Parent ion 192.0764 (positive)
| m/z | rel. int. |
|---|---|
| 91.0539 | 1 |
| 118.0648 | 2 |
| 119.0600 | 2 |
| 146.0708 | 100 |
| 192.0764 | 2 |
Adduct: [M+H]+
Candidate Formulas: C9H9N3O2 (-1.8 ppm)
Formula: C9H9N3O2
Rdbe: 7
Groups: carboxylic acid; pyridine; pyrazole
Smiles: Cc1cnc2c(cnn2CC(=O)O)c1
Instrument: Orbitrap ID-X
Collision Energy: NCE 30%
